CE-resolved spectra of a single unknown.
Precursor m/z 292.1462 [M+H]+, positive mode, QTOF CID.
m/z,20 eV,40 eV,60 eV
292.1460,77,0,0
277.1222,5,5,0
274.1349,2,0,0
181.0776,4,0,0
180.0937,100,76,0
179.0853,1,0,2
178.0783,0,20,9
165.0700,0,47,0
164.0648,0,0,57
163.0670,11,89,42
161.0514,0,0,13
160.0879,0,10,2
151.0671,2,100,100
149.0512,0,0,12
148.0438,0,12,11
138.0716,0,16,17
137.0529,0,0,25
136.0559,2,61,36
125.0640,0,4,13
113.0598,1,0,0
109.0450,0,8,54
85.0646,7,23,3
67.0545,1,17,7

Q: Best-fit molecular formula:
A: C15H18FN3O2
Q: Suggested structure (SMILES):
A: Cc1c(F)cccc1NCc1noc(C2CCOCC2)n1
